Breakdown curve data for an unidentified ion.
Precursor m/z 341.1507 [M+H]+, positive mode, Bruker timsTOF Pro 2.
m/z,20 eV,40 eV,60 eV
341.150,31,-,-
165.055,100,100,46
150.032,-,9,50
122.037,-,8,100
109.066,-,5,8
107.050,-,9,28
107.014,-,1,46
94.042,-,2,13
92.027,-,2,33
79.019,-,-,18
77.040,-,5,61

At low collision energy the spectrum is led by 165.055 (C9H9O3+); at high energy, 122.037 (C7H6O2+) takes over.
{"fragments": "165.055 C9H9O3+; 122.037 C7H6O2+; 107.050 C7H7O+; 94.042 C6H6O+; 92.027 C6H4O+; 77.040 C6H5+", "formula": "C19H20N2O4", "smiles": "COc1ccc(OC)c(C(=O)N2CCCc3c(C(N)=O)cccc32)c1"}
